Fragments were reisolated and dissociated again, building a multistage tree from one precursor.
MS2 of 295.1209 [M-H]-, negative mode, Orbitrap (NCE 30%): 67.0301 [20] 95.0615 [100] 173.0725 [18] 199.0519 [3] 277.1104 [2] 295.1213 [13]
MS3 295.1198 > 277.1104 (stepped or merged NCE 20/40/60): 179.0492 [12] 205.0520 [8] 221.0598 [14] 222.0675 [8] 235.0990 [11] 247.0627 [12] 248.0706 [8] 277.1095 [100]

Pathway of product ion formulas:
C16H15N4O2- -(H2O)-> C16H13N4O-
{"formula": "C16H16N4O2", "smiles": "CCn1cc(C(=O)Nc2cc(-c3ncco3)ccc2C)cn1"}
